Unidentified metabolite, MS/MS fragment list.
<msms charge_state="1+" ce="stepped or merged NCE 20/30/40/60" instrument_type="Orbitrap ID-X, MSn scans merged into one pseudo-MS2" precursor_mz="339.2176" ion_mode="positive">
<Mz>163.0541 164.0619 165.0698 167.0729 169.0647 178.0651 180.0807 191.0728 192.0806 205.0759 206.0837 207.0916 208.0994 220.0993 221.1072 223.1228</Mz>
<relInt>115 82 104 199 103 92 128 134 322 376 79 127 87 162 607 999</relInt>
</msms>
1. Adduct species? [M+H]+
2. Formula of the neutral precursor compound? C20H26N4O
3. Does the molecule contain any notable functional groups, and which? tertiary amine, urea, benzene ring, indole
4. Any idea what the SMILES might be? C1=C2c3cccc4[nH]cc(c34)CC2N(C)CC1NC(=O)N(CC)CC
5. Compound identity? Lisuride
